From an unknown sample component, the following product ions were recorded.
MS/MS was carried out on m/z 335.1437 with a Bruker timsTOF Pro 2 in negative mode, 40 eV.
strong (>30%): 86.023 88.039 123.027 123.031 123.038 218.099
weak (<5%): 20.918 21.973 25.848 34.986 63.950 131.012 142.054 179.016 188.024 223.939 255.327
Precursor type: [M-H]-
Annotated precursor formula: C17H23N2O3S-
Formula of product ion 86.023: C3H4NO2-
MolecularFormula: C17H24N2O3S
Assigned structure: CN(CC(=O)O)C1CCCN(C(=O)c2sccc2C2CC2)CC1
